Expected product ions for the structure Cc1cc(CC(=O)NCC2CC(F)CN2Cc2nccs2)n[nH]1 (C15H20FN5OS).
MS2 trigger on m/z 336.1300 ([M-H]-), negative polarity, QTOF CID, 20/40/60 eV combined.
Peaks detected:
mass	I(rel)
95.061	37.8
121.042	2.6
138.068	5.0
164.086	2.3
194.077	7.0
214.084	5.9
316.123	100.0
336.130	27.2
